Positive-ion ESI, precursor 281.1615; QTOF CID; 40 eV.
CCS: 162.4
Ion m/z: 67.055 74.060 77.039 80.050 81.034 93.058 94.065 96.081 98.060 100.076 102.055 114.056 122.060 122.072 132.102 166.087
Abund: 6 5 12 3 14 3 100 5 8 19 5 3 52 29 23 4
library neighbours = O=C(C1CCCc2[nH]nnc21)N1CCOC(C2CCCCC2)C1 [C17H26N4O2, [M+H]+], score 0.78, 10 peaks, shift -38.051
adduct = [M+H]+
neutral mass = 280.1535
formula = C13H20N4O3
precursor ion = C13H21N4O3+
fragments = 132.102 C6H14NO2+; 122.072 C6H8N3+; 122.060 C7H8NO+; 100.076 C5H10NO+; 94.065 C6H8N+
groups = amide; methoxy; morpholine
smiles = O=C(C1CCCc2[nH]nnc21)N1CCOC(COC)C1
name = 4-[2-(methoxymethyl)morpholine-4-carbonyl]-4,5,6,7-tetrahydro-1H-1,2,3-benzotriazole
